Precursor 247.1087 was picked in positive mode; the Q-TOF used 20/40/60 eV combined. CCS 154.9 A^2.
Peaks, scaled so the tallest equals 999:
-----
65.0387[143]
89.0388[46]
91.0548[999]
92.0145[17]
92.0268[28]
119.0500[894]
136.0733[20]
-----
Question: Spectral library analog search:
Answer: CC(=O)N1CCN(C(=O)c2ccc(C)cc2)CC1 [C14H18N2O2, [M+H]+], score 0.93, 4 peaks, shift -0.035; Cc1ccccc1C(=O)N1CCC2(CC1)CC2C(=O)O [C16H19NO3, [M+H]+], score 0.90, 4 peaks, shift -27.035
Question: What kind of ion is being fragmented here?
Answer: [M+H]+
Question: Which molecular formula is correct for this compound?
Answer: C13H14N2O3
Question: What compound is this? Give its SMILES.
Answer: C1CC(NC(=O)c2cccc(C)c2)C(=O)NC1=O
